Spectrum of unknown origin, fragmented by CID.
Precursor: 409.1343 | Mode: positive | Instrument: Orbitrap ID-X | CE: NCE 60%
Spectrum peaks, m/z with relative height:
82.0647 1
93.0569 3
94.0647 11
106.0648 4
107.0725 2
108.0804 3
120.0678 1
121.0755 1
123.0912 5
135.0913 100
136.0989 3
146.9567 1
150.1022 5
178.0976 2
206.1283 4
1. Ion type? [M+H]+
2. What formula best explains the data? C18H24N4O3S2
3. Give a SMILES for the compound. CN(C)c1ccc(CNC(=O)C2CCN(S(=O)(=O)c3cccs3)CC2)cn1
